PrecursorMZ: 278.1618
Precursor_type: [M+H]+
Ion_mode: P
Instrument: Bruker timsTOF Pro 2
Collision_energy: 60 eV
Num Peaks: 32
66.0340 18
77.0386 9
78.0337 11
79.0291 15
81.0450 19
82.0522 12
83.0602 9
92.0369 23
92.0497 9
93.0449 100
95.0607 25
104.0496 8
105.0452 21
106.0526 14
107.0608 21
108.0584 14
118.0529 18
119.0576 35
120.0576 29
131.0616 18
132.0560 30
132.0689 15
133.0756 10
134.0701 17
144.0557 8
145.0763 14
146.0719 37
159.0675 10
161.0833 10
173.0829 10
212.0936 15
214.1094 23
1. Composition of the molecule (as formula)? C13H19N5O2
2. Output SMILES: c1cc(N(C)CC(O)COC)nnc1-n1ccc(C)n1
